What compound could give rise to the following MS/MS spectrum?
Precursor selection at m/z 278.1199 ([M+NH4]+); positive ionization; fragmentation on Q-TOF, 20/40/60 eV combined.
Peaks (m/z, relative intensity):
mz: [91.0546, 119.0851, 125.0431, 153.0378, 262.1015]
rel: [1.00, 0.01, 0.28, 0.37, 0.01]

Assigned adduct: [M+NH4]+. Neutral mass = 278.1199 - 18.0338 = 260.0861 Da.
For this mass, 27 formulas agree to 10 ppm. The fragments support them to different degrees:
C10H17ClN4S -0.7 ppm, 100%
C15H16O2S -3.9 ppm, 100%
C13H15F3S +5.5 ppm, 100%
C12H17FO3S -8.3 ppm, 100%
C10H11F3N4O -9.3 ppm, 100%
No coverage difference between C15H16O2S and C13H15F3S was observed; formula = C15H16O2S (-3.9 ppm, RDBE 8).
Given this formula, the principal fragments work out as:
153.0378 C8H9OS+, loss of C7H11NO
125.0431 C7H9S+, loss of C8H11NO2
91.0546 C7H7+, loss of C8H13NO2S; benzyl/tropylium
Each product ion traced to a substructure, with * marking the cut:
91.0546 *Cc1ccccc1
Confirmed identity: 2,4-dimethyl-1-phenylmethanesulfonylbenzene, C15H16O2S, c1cc(C)cc(C)c1S(=O)(=O)Cc1ccccc1
